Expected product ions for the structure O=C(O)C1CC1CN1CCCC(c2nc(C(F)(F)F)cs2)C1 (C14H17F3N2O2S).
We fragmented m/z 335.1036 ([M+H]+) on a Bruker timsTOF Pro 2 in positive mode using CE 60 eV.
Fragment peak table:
Large (above 30% of base peak): 160.004, 165.994, 180.010, 188.035, 208.041. Medium (5-30%): 96.082, 186.020, 206.025.
CCS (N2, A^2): 178.9
